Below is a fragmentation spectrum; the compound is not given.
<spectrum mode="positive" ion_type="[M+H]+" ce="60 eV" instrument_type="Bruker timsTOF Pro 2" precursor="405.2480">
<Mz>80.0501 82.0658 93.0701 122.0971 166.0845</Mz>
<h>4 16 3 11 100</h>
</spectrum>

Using [M+H]+, the arithmetic 405.2480 - 1.0073 gives 404.2407 Da for M.
Within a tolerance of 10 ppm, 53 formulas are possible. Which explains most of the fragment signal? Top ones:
C19H31F3N4O2 +2.0 ppm, 100%
C17H28N10O2 +2.6 ppm, 100%
C21H32N4O4 -4.0 ppm, 100%
C22H28N8 -7.3 ppm, 100%
Fragment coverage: C19H31F3N4O2 equals C22H28N8. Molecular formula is C19H31F3N4O2 (+2.0 ppm, RDBE 5).
Given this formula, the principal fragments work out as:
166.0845 C7H11F3N+, loss of C12H21N3O2
93.0701 C7H9+, loss of C12H23F3N4O2
82.0658 C5H8N+, loss of C14H24F3N3O2
Name: N,N-dimethyl-2-(3-{2-[4-(trifluoromethyl)piperidin-1-yl]acetamido}-8-azabicyclo[3.2.1]octan-8-yl)acetamide; Formula: C19H31F3N4O2; SMILES: CN(C)C(=O)CN1C2CCC1CC(NC(=O)CN1CCC(C(F)(F)F)CC1)C2
